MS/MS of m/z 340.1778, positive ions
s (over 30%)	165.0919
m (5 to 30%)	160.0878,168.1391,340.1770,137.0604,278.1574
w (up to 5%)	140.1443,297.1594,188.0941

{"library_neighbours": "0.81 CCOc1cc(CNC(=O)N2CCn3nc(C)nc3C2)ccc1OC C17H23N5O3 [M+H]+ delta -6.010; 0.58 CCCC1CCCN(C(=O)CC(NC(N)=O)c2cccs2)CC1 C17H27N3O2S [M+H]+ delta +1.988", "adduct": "[M+H]+", "formula": "C18H21N5O2", "fragments": "165.0919 C10H13O2+, 137.0604 C8H9O2+", "smiles": "n1(-c2cccc(NCc3ccc(OC)c(OCC)c3)c2)nnnc1C", "name": "N-[(3-ethoxy-4-methoxyphenyl)methyl]-3-(5-methyl-1H-1,2,3,4-tetrazol-1-yl)aniline", "instrument": "Bruker timsTOF Pro 2", "collision_energy": "20 eV", "ccs": "181.4"}
